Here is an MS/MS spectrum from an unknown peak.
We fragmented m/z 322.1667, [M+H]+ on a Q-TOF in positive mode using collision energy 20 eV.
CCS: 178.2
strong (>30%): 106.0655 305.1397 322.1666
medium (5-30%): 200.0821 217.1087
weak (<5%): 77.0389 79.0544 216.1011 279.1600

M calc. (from [M+H]+): 322.1667 - 1.0073 = 321.1594 Da
28 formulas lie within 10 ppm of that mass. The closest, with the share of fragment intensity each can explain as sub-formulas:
C10H21ClFN9 +0.5 ppm, 98%
C18H19N5O +1.4 ppm, 100%
C15H20FN5O2 -2.1 ppm, 98%
C10H23N7O3S +3.5 ppm, 100%
C13H19F4N5 +5.5 ppm, 96%
Rather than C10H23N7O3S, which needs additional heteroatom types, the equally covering C18H19N5O is selected (+1.4 ppm, RDBE 12).
MS2 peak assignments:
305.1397 C18H17N4O+, loss of ammonia (H3N)
279.1600 C17H19N4+, loss of isocyanic acid (CHNO)
217.1087 C11H13N4O+, loss of C7H7N
216.1011 C11H12N4O+, loss of C7H8N
200.0821 C11H10N3O+, loss of C7H10N2
106.0655 C7H8N+, loss of C11H12N4O
Parts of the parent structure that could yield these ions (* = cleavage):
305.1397 *C(=O)c1ccc(-n2cc(C)cn2)c(NCc2cccnc2C)c1
279.1600 *c1ccc(-n2cc(C)cn2)c(NCc2cccnc2C)c1
217.1087 *Nc1cc(C(N)=O)ccc1-n1cc(C)cn1
216.1011 *Nc1cc(C(N)=O)ccc1-n1cc(C)cn1
Our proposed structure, Cc1cnn(-c2ccc(C(N)=O)cc2NCc2cccnc2C)c1, matches the formula C18H19N5O.
